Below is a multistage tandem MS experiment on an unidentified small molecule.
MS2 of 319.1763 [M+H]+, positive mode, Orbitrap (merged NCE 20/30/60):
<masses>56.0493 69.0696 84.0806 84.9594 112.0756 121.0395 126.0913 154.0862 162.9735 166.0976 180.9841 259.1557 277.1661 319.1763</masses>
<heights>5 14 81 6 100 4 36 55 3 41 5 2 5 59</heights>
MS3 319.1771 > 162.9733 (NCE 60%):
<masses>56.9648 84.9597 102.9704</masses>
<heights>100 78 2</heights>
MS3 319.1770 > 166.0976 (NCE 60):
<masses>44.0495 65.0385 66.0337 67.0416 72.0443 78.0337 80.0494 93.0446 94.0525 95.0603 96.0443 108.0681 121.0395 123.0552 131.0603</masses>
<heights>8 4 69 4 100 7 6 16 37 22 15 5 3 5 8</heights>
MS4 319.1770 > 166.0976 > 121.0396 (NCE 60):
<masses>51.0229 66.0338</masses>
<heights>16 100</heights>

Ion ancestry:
C16H23N4O3+ -(C8H11NO2)-> C8H12N3O+ -(C2H7N)-> C6H5N2O+
Q: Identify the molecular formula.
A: C16H22N4O3
Q: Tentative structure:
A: CC(=O)N1CCCC(C(=O)Nc2cc(C(=O)N(C)C)ccn2)C1
